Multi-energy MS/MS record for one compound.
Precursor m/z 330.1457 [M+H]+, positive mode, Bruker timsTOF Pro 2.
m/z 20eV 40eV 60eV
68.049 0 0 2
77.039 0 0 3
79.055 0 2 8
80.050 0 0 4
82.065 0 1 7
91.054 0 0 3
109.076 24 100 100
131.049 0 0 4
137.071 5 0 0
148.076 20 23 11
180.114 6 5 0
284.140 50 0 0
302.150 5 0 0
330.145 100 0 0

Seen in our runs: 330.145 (C17H20N3O4+) tops the low-energy scan, 109.076 (C6H9N2+) tops the high-energy scan.
Q: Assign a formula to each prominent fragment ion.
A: 284.140 C16H18N3O2+, 148.076 C9H10NO+, 109.076 C6H9N2+
Q: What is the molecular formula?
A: C17H19N3O4
Q: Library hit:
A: 4-[2-(3,5-dimethyl-1H-pyrazol-1-yl)acetyl]-2,3,4,5-tetrahydro-1,4-benzoxazepine-5-carboxylic acid
Q: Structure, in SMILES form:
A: Cc1cc(C)n(CC(=O)N2CCOc3ccccc3C2C(=O)O)n1
